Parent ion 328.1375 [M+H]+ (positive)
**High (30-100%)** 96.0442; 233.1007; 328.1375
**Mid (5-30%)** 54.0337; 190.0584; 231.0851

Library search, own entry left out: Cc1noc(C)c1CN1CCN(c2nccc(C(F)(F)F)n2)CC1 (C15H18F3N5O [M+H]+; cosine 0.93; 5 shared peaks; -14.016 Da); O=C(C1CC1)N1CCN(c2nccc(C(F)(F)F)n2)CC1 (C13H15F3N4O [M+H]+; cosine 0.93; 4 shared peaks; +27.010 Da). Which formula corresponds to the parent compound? C14H16F3N5O. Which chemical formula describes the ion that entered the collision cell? C14H17F3N5O+. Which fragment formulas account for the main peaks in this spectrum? 233.1007 C9H12F3N4+, 231.0851 C9H10F3N4+, 190.0584 C7H7F3N3+, 96.0442 C5H6NO+, 54.0337 C3H4N+. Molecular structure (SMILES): Cc1oncc1CN1CCN(c2nccc(C(F)(F)F)n2)CC1. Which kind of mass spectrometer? Orbitrap ID-X. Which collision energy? NCE 20.
